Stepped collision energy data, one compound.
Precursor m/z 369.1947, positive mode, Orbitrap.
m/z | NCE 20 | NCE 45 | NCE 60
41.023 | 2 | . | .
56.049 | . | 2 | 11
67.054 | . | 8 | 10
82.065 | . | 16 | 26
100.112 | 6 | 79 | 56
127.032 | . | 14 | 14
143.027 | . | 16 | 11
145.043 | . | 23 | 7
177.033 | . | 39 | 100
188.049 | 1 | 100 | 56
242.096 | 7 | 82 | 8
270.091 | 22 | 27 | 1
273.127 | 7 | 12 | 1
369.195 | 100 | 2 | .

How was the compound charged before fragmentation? [M+H]+
Main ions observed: 273.127 C12H21N2O3S+, 270.091 C11H16N3O3S+, 242.096 C10H16N3O2S+, 188.049 C6H10N3O2S+, 145.043 C5H9N2OS+, 143.027 C5H7N2OS+, 100.112 C6H14N+, 82.065 C5H8N+
What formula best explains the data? C17H28N4O3S
What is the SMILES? CCn1cnc(S(=O)(=O)N2CCC(C(=O)N3CCC(C)CC3)CC2)c1
